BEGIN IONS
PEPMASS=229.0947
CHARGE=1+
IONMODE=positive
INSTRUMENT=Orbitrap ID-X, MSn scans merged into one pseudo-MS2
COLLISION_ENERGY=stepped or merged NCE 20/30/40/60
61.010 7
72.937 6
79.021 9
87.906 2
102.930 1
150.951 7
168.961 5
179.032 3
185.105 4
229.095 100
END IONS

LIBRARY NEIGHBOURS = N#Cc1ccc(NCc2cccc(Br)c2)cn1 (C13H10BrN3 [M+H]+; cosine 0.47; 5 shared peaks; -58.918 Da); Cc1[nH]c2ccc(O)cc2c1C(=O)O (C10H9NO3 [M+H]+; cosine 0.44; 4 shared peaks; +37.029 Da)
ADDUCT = [M+Na]+
NEUTRAL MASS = 206.1055
CANDIDATE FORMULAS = C11H14N2O2 (-0.2 ppm), C6H15ClN6 (+3.9 ppm)
FORMULA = C11H14N2O2
PRECURSOR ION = C11H14N2NaO2+
FRAGMENTS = 185.105 C10H14N2Na+
SMILES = O=C(O)c1cccnc1N1CCCCC1
NAME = 2-Piperidinonicotinic acid
